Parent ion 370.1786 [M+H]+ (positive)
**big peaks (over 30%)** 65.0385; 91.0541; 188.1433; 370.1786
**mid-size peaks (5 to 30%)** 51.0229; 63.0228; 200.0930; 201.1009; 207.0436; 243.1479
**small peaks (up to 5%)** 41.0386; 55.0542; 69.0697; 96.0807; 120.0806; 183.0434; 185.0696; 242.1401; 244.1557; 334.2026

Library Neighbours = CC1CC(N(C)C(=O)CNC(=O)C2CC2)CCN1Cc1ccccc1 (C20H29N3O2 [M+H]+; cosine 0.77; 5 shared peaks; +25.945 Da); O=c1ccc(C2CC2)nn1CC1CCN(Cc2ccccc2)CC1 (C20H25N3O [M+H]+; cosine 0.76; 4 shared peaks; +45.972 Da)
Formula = C20H24ClN5
Fragments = 243.1479 C13H17N5+; 207.0436 C9H8ClN4+; 201.1009 C10H11N5+; 200.0930 C10H10N5+; 188.1433 C13H18N+; 91.0541 C7H7+; 65.0385 C5H5+; 51.0229 C4H3+
Diagnostic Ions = 91.0541 = benzyl/tropylium
Smiles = C1CC(C)C(N(C)c2nc(Cl)nc3[nH]ccc23)CN1Cc1ccccc1
Instrument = Orbitrap ID-X, MSn scans merged into one pseudo-MS2
Collision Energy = merged NCE 20/40/45/60
